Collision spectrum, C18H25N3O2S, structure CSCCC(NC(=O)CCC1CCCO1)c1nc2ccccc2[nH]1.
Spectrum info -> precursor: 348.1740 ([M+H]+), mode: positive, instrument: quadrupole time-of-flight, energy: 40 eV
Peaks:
81.070 35 C6H9+
85.029 83 C4H5O2+
109.065 13 C7H9O+
119.061 15 C7H7N2+
127.076 100 C7H11O2+
145.077 40 C9H9N2+
157.077 95 C10H9N2+
205.080 55 C11H13N2S+
